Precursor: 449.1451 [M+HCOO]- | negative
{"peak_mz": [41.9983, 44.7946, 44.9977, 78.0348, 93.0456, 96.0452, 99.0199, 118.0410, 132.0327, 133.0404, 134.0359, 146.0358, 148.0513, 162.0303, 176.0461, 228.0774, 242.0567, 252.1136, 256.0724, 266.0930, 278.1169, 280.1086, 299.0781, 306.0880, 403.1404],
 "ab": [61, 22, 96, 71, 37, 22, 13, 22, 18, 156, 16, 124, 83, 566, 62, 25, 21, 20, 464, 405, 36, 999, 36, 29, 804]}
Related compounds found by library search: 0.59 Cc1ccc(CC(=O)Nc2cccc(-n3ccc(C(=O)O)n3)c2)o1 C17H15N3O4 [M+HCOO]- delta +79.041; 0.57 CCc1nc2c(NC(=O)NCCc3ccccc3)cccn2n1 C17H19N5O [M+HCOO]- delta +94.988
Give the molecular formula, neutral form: C22H20N4O4
For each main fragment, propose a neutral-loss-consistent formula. 403.1404 C22H19N4O4-, 280.1086 C16H14N3O2-, 266.0930 C15H12N3O2-, 176.0461 C8H6N3O2-, 162.0303 C7H4N3O2-, 148.0513 C7H6N3O-, 146.0358 C7H4N3O-, 78.0348 C5H4N-
Deduced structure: O=C(Cn1c(=O)n(CCc2ccccc2)c(=O)c2ncccc21)NCc1ccco1
Instrument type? Orbitrap ID-X, MSn scans merged into one pseudo-MS2
CE: stepped or merged NCE 15/20/40/60
